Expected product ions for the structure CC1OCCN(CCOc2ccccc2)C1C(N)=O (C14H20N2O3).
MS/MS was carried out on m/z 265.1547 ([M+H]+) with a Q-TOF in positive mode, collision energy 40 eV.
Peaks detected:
strong (>30%): 99.0684 [C5H9NO+] 126.0922 [C7H12NO+] 220.1343 [C13H18NO2+]
medium (5-30%): 77.0392 [C6H5+] 84.0450 [C4H6NO+] 93.0708 [C7H9+] 98.0609 [C5H8NO+] 121.0656 [C8H9O+]
